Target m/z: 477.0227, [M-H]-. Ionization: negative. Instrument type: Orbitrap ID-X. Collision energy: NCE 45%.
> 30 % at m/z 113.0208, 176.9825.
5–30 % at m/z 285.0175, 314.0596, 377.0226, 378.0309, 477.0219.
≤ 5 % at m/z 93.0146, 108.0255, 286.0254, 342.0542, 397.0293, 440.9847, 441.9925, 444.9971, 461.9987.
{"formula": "C20H13ClF2N4O4S", "name": "PI3K/mTOR Inhibitor-2", "smiles": "COc1ncc(-c2ccc3ncc(Cl)c(=O)n3c2)cc1NS(=O)(=O)c1ccc(F)cc1F"}
